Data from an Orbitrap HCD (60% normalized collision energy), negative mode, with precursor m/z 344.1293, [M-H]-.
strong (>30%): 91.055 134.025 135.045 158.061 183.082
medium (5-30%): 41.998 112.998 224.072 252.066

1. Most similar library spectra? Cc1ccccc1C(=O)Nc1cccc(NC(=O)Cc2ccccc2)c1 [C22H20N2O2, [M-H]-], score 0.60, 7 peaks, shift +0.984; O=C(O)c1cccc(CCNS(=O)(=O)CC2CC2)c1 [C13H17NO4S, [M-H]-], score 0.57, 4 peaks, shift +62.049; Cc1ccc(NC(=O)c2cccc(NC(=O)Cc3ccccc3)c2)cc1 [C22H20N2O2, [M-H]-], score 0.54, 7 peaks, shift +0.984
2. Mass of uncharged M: 345.1365
3. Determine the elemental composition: C22H19NO3
4. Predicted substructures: ester; amide; benzene ring
5. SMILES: Cc1cccc(C(=O)Nc2cccc(OC(=O)c3cccc(C)c3)c2)c1
